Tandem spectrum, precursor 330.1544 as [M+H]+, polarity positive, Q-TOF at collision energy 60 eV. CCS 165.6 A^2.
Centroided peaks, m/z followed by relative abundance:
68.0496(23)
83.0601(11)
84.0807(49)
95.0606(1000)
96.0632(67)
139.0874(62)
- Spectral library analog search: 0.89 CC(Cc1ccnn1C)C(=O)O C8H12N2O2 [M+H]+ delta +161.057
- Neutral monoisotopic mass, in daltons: 329.1463
- Predicted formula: C14H18F3N5O
- State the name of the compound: 1-[(1-methyl-1H-pyrazol-5-yl)methyl]-2-[5-(2,2,2-trifluoroethyl)-1,3,4-oxadiazol-2-yl]piperidine
- Best-matching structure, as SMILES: Cn1nccc1CN1CCCCC1c1nnc(CC(F)(F)F)o1
